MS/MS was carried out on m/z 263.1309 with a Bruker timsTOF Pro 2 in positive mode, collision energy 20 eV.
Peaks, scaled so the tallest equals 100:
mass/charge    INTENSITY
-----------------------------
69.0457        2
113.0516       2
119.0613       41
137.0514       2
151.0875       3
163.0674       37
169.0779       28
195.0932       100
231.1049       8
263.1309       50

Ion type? [M+H]+. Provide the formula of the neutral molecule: C13H15FN4O. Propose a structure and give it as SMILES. N1(c2ncccc2F)CC(OC)CC1c1ncc[nH]1.
